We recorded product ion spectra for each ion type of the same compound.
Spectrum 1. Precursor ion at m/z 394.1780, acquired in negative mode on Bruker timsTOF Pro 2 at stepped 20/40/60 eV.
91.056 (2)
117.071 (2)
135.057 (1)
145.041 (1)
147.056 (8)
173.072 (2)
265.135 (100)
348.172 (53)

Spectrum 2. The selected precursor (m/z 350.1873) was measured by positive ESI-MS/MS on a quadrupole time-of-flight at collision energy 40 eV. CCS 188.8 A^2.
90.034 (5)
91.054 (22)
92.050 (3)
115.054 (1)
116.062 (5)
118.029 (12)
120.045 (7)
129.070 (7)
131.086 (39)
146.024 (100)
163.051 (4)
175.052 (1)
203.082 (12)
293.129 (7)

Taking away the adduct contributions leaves 349.1798 from 394.1780 as [M+HCOO]-; 349.1800 from 350.1873 as [M+H]+.
Q: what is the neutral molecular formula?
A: C21H23N3O2
Q: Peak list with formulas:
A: from the [M+HCOO]- precursor, 348.172 C21H22N3O2-, 265.135 C17H17N2O-, 147.056 C8H7N2O-
Q: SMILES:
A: O=C(Nc1cccc(C(=O)N2CC(Cc3ccccc3)C2)c1)NC1CC1
